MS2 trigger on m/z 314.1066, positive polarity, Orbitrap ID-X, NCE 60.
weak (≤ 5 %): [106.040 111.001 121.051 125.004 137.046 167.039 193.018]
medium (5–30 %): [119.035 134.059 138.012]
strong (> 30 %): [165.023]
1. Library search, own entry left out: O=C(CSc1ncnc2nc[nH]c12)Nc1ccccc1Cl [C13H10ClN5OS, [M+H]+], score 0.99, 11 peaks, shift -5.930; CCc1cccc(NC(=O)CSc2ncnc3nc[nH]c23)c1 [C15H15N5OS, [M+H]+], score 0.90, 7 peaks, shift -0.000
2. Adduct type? [M+H]+
3. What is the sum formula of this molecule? C15H15N5OS
4. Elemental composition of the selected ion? C15H16N5OS+
5. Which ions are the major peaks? 193.018 C7H5N4OS+; 165.023 C6H5N4S+; 119.035 C5H3N4+
6. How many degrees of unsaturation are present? 11
7. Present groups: amide; thioether; benzene ring; imidazole; pyrimidine
8. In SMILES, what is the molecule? Cc1cccc(C)c1NC(=O)CSc1ncnc2nc[nH]c12
